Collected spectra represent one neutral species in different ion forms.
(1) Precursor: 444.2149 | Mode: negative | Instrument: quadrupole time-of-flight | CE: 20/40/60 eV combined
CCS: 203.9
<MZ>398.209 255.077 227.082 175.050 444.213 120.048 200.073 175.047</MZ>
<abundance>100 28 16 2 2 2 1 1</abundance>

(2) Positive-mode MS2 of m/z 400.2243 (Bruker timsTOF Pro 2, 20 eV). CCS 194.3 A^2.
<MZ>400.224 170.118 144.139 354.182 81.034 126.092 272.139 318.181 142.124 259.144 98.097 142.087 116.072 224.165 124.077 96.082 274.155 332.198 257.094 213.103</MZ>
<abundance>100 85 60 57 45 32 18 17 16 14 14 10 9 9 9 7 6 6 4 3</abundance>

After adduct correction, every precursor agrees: 399.2167 from 444.2149 as [M+HCOO]-, 399.2170 from 400.2243 as [M+H]+.
Question: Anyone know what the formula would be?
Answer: C22H29N3O4
Question: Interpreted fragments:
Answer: from the [M+HCOO]- precursor, 398.209 C22H28N3O4-; 255.077 C14H11N2O3-; 227.082 C13H11N2O2-
Question: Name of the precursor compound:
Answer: 3-(ethoxymethyl)-N-[(3-{[(furan-2-yl)methyl]carbamoyl}phenyl)methyl]piperidine-1-carboxamide
Question: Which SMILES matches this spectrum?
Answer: CCOCC1CCCN(C(=O)NCc2cccc(C(=O)NCc3ccco3)c2)C1
